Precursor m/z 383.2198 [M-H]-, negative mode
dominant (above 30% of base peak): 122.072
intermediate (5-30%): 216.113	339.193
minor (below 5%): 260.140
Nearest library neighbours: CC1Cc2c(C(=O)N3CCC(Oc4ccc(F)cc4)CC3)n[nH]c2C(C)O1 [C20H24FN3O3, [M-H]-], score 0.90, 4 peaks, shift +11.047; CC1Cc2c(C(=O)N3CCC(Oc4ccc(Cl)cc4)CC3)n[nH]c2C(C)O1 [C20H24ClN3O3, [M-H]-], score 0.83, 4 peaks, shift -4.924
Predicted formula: C20H28N6O2
The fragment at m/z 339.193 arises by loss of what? C2H4O
Resolved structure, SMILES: CC1Cc2c(C(=O)N3CCC(n4nnc5c4CCCC5)CC3)n[nH]c2C(C)O1
Instrument: Orbitrap ID-X
Collision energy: NCE 45
